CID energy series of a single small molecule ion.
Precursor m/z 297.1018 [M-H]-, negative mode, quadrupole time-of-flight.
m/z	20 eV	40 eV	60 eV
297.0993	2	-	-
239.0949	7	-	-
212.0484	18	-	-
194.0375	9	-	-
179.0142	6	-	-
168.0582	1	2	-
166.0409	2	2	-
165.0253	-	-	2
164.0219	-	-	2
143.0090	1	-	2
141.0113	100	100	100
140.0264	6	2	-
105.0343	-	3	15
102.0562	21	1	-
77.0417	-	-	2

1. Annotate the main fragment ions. 212.0484 C10H11ClNO2-, 141.0113 C7H6ClO-, 105.0343 C7H5O-, 102.0562 C4H8NO2-
2. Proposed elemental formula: C14H19ClN2O3
3. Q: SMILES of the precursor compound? CCNC(=O)C(C)NC(=O)COc1ccc(Cl)cc1C
